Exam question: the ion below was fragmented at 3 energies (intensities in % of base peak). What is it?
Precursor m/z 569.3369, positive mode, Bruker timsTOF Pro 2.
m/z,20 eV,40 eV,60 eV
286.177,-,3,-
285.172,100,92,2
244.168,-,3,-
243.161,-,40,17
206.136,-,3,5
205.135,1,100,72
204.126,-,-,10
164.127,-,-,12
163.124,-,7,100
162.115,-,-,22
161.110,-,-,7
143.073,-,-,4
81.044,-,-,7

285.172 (C16H21N4O+) dominates at low energy and 163.124 (C10H15N2+) at high energy.
1. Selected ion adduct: [2M+H]+
2. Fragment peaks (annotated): 285.172 C16H21N4O+, 243.161 C14H19N4+, 205.135 C12H17N2O+, 163.124 C10H15N2+, 162.115 C10H14N2+
3. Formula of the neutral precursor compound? C16H20N4O
4. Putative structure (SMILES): CC(=O)N1CC(C)CN(Cc2cc[nH]n2)c2ccccc21
